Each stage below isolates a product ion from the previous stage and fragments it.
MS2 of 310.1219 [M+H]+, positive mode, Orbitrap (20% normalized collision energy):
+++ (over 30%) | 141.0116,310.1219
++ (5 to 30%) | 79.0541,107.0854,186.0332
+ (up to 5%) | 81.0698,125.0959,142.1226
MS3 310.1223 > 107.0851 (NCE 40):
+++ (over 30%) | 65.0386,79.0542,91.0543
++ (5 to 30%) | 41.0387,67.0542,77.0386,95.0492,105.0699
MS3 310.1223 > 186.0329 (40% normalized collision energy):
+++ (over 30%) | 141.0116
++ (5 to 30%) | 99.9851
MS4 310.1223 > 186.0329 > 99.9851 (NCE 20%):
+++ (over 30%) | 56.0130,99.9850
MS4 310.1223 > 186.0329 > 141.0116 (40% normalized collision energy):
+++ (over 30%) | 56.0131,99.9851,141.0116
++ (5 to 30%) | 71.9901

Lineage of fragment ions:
C14H20N3O3S+ -(C6H9N3O3S)-> C8H11+
C14H20N3O3S+ -(C8H12O)-> C6H8N3O2S+ -(CH3NO)-> C5H5N2OS+
Question: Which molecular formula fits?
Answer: C14H19N3O3S
Question: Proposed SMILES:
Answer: Cc1ncc(NC(=O)C(=O)NC2CC3CC(CO)CC32)s1
